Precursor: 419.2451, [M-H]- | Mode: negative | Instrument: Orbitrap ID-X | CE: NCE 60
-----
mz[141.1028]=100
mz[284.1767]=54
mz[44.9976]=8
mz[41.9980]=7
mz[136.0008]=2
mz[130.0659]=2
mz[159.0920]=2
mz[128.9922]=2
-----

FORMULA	C25H32N4O2
FRAGMENTS	284.1767 C17H22N3O-; 141.1028 C7H13N2O-; 41.9980 CNO-
SMILES	Cc1[nH]c(C(=O)N2CCC(CC(=O)NCCc3c[nH]c4ccccc34)CC2)c(C)c1C
